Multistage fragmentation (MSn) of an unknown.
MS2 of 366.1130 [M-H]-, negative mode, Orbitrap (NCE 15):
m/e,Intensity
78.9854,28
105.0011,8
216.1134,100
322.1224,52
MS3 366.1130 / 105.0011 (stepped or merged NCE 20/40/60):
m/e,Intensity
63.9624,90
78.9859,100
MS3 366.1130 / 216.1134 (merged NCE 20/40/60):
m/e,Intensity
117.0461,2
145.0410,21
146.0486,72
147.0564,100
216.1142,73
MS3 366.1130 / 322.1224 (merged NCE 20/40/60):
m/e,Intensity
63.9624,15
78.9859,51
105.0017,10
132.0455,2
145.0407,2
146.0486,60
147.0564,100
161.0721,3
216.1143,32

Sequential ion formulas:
C16H20N3O5S-, minus C13H15N3O3 gives C3H5O2S-
C16H20N3O5S-, minus C4H6O4S gives C12H14N3O-
C16H20N3O5S-, minus CO2 gives C15H20N3O3S-
Predicted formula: C16H21N3O5S. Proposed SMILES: Cc1ccc2oc(N3CCN(CCS(=O)(=O)CC(=O)O)CC3)nc2c1.
